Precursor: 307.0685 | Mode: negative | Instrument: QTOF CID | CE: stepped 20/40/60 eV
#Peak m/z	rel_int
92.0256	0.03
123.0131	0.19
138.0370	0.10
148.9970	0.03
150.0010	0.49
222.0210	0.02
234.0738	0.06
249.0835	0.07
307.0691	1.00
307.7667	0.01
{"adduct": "[M-H]-", "neutral_mass": "308.0766", "fragments": "249.0835 C11H13N4OS-", "formula": "C13H16N4OS2", "groups": "amide, aniline nitrogen, thioether, benzene ring", "smiles": "CSc1ccccc1NC(=O)CN(C)c1nnc(C)s1"}
